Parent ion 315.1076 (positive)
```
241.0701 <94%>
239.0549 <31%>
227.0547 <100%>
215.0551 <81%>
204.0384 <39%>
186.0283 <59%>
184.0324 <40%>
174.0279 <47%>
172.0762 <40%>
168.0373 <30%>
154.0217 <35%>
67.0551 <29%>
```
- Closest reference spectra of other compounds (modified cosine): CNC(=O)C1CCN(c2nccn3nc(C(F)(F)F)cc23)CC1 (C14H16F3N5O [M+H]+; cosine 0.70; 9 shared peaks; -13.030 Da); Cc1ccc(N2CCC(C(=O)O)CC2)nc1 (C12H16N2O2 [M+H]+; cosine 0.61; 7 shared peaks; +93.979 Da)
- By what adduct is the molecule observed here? [M+H]+
- Which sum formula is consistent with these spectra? C13H13F3N4O2
- For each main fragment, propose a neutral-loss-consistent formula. 241.0701 C10H8F3N4+, 239.0549 C10H6F3N4+, 227.0547 C9H6F3N4+, 215.0551 C8H6F3N4+, 186.0283 C7H3F3N3+
- Structural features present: carboxylic acid; piperidine; pyrazole; trifluoromethyl
- SMILES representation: O=C(O)C1CCCN(c2nccn3nc(C(F)(F)F)cc23)C1
- Give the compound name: (3R)-1-[2-(trifluoromethyl)pyrazolo[1,5-a]pyrazin-4-yl]piperidine-3-carboxylic acid
- Instrument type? Bruker timsTOF Pro 2
- Collision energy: 60 eV
- CCS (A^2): 166.0
